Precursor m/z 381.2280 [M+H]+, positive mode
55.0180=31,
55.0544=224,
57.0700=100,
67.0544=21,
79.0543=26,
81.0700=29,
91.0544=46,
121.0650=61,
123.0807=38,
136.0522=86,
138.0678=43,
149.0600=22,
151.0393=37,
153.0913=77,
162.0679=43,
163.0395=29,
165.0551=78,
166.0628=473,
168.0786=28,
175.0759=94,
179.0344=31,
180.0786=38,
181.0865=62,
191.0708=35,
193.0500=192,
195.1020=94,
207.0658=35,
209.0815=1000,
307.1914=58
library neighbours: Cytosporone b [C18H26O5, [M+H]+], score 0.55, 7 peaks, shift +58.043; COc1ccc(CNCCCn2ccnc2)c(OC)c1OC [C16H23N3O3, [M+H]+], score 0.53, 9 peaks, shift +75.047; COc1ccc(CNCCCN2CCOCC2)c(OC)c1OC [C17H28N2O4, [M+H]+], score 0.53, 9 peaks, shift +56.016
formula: C21H32O6
precursor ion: C21H33O6+
fragments: 209.0815 C11H13O4+, 193.0500 C10H9O4+, 166.0628 C9H10O3+, 57.0700 C4H9+, 55.0544 C4H7+
diagnostic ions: 121.0650 = methoxybenzyl, 57.0700 = butyl cation
groups: ester; ketone; methoxy; benzene ring
name: Ethyl 2-(2,3,4-trimethoxy-6-(1-octanoyl)phenyl)acetate
smiles: CCCCCCCC(=O)c1cc(OC)c(OC)c(OC)c1CC(=O)OCC
instrument: Orbitrap ID-X
collision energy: NCE 60
